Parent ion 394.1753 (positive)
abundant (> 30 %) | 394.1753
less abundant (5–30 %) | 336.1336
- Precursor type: [M+H]+
- Which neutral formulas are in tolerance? C12H29FN3O8P (+1.0 ppm), C22H23N3O4 (-2.1 ppm), C16H28ClF4NO3 (-3.5 ppm); 44 CHNOPSFCl formulas within 5 ppm
- Empirical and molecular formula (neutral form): C22H23N3O4
- For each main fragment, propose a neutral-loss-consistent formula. 336.1336 C19H18N3O3+
- Library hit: Erlotinib
- Structure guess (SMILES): C#Cc1cccc(Nc2ncnc3cc(OCCOC)c(OCCOC)cc23)c1
- Which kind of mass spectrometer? Orbitrap ID-X
- Which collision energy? NCE 20
